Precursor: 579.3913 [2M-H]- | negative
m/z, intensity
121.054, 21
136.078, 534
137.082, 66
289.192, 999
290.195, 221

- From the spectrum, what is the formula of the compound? C17H26N2O2
- Precursor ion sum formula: C34H51N4O4-
- Enter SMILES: CCc1ccc(O)c(NC(=O)CC(C)C2CCCNC2)c1
- Substance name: N-(5-ethyl-2-hydroxyphenyl)-3-(piperidin-3-yl)butanamide
- Which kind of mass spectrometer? Bruker timsTOF Pro 2
- Collision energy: 40 eV
- CCS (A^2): 241.9
